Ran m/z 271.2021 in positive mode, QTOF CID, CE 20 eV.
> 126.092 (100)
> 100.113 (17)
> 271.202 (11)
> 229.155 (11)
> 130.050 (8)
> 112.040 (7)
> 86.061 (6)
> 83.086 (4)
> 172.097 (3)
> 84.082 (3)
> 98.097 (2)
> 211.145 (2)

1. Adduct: [M+H]+
2. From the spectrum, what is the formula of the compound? C14H26N2O3
3. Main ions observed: 229.155 C11H21N2O3+; 126.092 C7H12NO+; 100.113 C6H14N+
4. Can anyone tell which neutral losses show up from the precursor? C3H6 (propene) to 229.155
5. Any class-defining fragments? 84.082 = tetrahydropyridinium (piperidine type)
6. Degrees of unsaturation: 3
7. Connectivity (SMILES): CC(C)OC(=O)CCCNC(=O)N1CCCC(C)C1
